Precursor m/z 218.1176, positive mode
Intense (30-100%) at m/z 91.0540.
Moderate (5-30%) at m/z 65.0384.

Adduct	[M+H]+
Candidate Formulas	C13H15NO2 (+0.2 ppm), C6H15N7S (-3.0 ppm), C8H16ClN5 (+4.1 ppm)
Formula	C13H15NO2
Class	Benzenoids > Benzene and substituted derivatives
Groups	lactam, ketone, benzene ring
Smiles	CC(=O)C1CCC(=O)N1Cc1ccccc1
Instrument	Orbitrap ID-X
Collision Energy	NCE 60%
